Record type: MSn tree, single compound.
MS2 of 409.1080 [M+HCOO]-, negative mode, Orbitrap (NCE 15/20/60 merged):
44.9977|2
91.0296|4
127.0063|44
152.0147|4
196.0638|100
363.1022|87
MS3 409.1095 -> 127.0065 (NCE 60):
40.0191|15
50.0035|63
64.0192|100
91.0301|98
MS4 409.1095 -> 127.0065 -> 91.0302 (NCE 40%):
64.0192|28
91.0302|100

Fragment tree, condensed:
C18H19ClFN4O4- -(C13H15FN2O4)-> C5H4ClN2- -(ClH)-> C5H3N2-
Formula	C17H18ClFN4O2
Smiles	COc1ccc(NC(=O)N2CCN(c3ccncc3Cl)CC2)cc1F
